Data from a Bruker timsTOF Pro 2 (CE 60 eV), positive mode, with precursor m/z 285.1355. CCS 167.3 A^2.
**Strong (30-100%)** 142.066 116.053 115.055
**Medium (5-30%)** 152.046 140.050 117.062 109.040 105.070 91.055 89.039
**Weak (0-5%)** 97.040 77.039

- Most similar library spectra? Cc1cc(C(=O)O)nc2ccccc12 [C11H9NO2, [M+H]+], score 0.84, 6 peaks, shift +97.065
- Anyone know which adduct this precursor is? [M+H]+
- Best-fit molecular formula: C15H16N4O2
- Major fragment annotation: 142.066 C10H8N+, 140.050 C10H6N+, 115.055 C9H7+, 109.040 C5H5N2O+, 91.055 C7H7+
- Structure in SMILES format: Cn1ccnc(NC(=O)N2CCc3ccccc3C2)c1=O
- Compound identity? N-(4-methyl-3-oxo-3,4-dihydropyrazin-2-yl)-1,2,3,4-tetrahydroisoquinoline-2-carboxamide
